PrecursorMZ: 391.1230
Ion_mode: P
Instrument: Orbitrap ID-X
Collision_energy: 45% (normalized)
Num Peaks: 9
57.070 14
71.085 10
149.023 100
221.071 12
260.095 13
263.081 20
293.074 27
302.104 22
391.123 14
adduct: [M+H]+
formula: C21H18N4O2S
name: 3-(4-acetylphenyl)-2-[4-methyl-2-(methylamino)-1,3-thiazol-5-yl]-4(3H)-quinazolinone
smiles: CNc1nc(C)c(-c2nc3ccccc3c(=O)n2-c2ccc(C(C)=O)cc2)s1
